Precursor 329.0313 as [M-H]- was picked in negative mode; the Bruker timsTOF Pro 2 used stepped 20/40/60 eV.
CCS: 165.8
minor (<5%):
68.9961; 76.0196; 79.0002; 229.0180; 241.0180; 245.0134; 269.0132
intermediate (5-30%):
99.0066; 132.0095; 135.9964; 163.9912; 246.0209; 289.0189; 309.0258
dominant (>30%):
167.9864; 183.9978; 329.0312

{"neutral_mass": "330.0383", "fragments": "309.0258 C14H8ClF2N2O2-; 167.9864 C7H3ClNO2-; 163.9912 C8H3ClNO-; 135.9964 C7H3ClN-; 132.0095 C7H2NO2-", "neutral_losses": "FH (hydrogen fluoride) to 309.0258", "formula": "C14H10ClF3N2O2", "name": "N-[4-chloro-2-(2,2,2-trifluoroethoxy)phenyl]pyridine-4-carboxamide", "smiles": "O=C(Nc1ccc(Cl)cc1OCC(F)(F)F)c1ccncc1"}
